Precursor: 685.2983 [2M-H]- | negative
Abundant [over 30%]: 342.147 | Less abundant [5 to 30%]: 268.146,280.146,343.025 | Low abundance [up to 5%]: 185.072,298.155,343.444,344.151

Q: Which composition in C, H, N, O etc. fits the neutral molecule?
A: C18H21N3O4
Q: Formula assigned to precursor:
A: C36H41N6O8-
Q: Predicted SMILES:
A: N#CCc1cccc(C(=O)N2CCN(C3(C(=O)O)CCOC3)CC2)c1
Q: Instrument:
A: Bruker timsTOF Pro 2
Q: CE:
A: stepped 20/40/60 eV
Q: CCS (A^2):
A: 269.5
